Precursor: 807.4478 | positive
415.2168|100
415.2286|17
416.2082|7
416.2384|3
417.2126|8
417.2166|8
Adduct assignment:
[2M+Na]+
Suggest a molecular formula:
C17H28N8O3
Instrument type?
Bruker timsTOF Pro 2
Which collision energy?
20 eV
Collision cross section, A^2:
286.8
